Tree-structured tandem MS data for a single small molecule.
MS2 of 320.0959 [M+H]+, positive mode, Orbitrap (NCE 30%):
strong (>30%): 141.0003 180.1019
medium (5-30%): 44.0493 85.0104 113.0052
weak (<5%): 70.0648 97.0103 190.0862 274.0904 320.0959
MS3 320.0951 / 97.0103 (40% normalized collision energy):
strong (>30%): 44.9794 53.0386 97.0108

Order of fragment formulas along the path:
C16H18NO4S+, minus C11H13NO4 gives C5H5S+
1. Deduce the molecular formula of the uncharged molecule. C16H17NO4S
2. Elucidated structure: CN(CC1COc2ccccc2O1)C(C(=O)O)c1ccsc1
